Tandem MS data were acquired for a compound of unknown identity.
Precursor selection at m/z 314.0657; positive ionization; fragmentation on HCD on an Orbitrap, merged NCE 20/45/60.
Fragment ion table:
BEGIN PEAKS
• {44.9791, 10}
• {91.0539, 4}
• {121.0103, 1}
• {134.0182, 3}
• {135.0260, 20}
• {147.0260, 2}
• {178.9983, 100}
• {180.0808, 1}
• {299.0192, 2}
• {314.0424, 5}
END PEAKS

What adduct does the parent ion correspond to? [M+H]+. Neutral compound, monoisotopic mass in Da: 313.0595. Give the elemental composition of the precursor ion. C17H16NOS2+. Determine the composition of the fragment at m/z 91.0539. C7H7+. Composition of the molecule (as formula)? C17H15NOS2. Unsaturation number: 11. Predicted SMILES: C(=O)(NC(c1ccsc1)c1cccs1)c1ccccc1C.
